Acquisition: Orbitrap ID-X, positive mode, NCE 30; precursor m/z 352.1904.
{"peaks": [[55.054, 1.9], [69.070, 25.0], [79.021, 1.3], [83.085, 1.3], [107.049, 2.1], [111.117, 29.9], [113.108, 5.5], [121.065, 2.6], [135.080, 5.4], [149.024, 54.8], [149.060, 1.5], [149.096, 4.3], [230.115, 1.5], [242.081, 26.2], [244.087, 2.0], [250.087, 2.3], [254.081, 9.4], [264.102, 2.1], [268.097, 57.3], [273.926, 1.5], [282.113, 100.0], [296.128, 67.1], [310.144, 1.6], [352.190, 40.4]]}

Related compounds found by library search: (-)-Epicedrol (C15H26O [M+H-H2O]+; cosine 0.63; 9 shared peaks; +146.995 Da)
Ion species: [M+H]+
Formulas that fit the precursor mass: C22H25NO3 (-0.9 ppm), C14H27ClFN5O2 (-1.7 ppm), C16H26N5O2P (+2.0 ppm); 20 CHNOPSFCl formulas within 5 ppm
Empirical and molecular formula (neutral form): C22H25NO3
Class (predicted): Tetralins
Functional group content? carboxylic acid; amide; benzene ring
Molecular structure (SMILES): CC1(C)CCC(C)(C)c2cc(NC(=O)c3ccc(C(=O)O)cc3)ccc21
Identified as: Tamibarotene
